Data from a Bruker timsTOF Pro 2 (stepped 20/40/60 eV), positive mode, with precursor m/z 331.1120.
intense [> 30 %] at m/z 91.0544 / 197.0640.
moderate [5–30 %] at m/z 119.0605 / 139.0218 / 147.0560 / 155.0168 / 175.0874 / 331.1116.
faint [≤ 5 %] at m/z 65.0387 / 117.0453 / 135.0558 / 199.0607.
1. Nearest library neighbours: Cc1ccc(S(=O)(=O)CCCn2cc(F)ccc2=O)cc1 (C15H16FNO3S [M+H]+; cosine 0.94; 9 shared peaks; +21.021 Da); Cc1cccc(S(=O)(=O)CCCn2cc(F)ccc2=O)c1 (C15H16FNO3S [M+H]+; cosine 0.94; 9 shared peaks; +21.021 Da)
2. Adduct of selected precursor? [M+H]+
3. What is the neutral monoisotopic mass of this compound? 330.1038
4. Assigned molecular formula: C17H18N2O3S
5. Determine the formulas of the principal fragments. 197.0640 C10H13O2S+, 175.0874 C10H11N2O+, 155.0168 C7H7O2S+, 147.0560 C8H7N2O+, 139.0218 C7H7OS+, 119.0605 C7H7N2+, 91.0544 C7H7+
6. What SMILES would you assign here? Cc1ccc(S(=O)(=O)CCCn2ccc(C)c(C#N)c2=O)cc1
7. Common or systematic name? 4-methyl-1-[3-(4-methylbenzenesulfonyl)propyl]-2-oxo-1,2-dihydropyridine-3-carbonitrile
